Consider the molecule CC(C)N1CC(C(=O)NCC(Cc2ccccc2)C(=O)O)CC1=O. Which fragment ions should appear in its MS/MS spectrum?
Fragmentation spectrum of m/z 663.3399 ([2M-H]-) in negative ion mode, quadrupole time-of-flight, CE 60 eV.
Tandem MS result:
m/e	Abund	annotation
98.0240	23	C4H4NO2-
127.0506	4	C5H7N2O2-
169.0982	100	C8H13N2O2-
178.0874	10	C10H12NO2-
331.1666	46	C18H23N2O4-
Collision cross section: 257.9
